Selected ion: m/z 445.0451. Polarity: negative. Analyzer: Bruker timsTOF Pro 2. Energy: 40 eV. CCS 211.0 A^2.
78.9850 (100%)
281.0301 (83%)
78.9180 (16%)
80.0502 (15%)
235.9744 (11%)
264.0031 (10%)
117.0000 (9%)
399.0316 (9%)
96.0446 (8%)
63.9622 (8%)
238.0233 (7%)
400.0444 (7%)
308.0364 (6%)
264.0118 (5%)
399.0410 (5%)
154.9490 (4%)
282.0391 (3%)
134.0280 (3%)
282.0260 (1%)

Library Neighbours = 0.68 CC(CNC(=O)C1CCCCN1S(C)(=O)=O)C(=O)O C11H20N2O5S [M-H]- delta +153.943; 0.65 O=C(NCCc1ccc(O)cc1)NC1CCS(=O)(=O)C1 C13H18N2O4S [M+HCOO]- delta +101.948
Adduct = [M+HCOO]-
Formula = C16H21BrN2O3S
Precursor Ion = C17H22BrN2O5S-
Diagnostic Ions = 78.9180 = bromide
Smiles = O=C(NC1CCS(=O)(=O)C1)NC(c1ccc(Br)cc1)C1CCC1
